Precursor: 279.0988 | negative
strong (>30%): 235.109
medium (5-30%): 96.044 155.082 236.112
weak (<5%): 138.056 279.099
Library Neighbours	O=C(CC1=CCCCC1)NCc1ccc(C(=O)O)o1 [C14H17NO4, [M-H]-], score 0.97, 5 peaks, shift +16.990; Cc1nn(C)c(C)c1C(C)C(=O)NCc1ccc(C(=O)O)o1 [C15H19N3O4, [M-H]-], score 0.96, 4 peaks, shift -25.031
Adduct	[M-H]-
Formula	C13H16N2O5
Precursor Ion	C13H15N2O5-
Smiles	CN1CCC(C(=O)NCc2ccc(C(=O)O)o2)CC1=O
Name	5-{[(1-methyl-2-oxopiperidin-4-yl)formamido]methyl}furan-2-carboxylic acid
Instrument	Bruker timsTOF Pro 2
Collision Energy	20 eV
Ccs	172.5
